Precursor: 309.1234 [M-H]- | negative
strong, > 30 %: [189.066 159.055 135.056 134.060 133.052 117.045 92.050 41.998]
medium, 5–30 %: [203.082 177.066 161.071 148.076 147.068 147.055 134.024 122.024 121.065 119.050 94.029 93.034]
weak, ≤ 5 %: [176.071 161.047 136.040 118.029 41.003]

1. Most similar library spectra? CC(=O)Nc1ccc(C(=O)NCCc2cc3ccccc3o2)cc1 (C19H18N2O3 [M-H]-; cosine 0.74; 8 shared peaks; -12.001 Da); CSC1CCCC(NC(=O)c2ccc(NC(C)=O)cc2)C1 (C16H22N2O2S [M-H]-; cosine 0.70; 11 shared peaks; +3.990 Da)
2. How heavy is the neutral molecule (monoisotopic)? 310.1317
3. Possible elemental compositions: C10H22N4O5S (-1.3 ppm), C8H16F2N8O3 (-2.1 ppm), C18H18N2O3 (-3.4 ppm); 21 CHNOPSFCl formulas within 5 ppm
4. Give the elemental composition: C18H18N2O3
5. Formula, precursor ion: C18H17N2O3-
6. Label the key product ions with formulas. 189.066 C10H9N2O2-, 159.055 C9H7N2O-, 135.056 C7H7N2O-, 134.060 C8H8NO-, 133.052 C8H7NO-, 117.045 C7H5N2-, 92.050 C6H6N-, 41.998 CNO-
7. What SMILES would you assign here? CC(=O)Nc1ccc(C(=O)NCC2COc3ccccc32)cc1
8. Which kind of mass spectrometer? Orbitrap ID-X
9. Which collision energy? 60% (normalized)
